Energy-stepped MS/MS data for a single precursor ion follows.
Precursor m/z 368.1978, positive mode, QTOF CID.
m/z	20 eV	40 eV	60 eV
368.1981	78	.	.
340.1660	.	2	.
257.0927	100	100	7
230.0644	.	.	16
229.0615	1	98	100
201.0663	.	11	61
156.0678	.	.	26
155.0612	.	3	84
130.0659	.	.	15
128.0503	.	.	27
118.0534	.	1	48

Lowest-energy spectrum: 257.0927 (C14H13N2O3+) on top. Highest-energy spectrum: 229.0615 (C12H9N2O3+) on top.
Q: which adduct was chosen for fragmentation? [M+H]+
Annotate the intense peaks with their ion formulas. 257.0927 C14H13N2O3+; 229.0615 C12H9N2O3+; 201.0663 C11H9N2O2+; 155.0612 C10H7N2+; 130.0659 C9H8N+; 128.0503 C9H6N+; 118.0534 C7H6N2+
Predicted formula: C21H25N3O3
Any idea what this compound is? ethyl 1-(4-{5-azaspiro[2.5]octane-5-carbonyl}phenyl)-5-methyl-1H-pyrazole-4-carboxylate
Structure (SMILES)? C1CCN(C(=O)c2ccc(-n3ncc(C(=O)OCC)c3C)cc2)CC12CC2
